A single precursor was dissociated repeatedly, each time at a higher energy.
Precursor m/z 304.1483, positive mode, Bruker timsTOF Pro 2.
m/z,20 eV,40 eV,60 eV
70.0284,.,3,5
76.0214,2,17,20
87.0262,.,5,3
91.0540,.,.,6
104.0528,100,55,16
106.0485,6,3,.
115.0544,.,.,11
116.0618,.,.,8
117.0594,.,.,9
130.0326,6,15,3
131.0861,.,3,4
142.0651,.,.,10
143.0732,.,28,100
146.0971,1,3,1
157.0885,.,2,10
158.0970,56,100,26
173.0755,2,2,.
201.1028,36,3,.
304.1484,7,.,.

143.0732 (C10H9N+) becomes the base peak at high energy, while 104.0528 (C4H10NS+) holds that role at low energy.
ADDUCT	[M+H]+
FRAGMENTS	201.1028 C12H13N2O+; 158.0970 C11H12N+; 143.0732 C10H9N+; 130.0326 C5H8NOS+; 115.0544 C9H7+; 104.0528 C4H10NS+; 76.0214 C2H6NS+
FORMULA	C16H21N3OS
SMILES	Cc1cccc2[nH]cc(CCNC(=O)N3CCSCC3)c12
